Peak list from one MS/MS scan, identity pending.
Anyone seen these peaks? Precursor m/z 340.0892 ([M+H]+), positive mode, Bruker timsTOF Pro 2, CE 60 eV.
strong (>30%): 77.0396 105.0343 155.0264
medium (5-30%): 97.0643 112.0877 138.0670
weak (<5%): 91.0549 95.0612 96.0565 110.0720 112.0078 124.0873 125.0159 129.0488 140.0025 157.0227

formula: C15H18ClN3O2S
name: 2-{[(3-chloro-4-methoxyphenyl)methyl]sulfanyl}-N-(1,3-dimethyl-1H-pyrazol-5-yl)acetamide
smiles: N(C(=O)CSCc1ccc(OC)c(Cl)c1)c1cc(C)nn1C
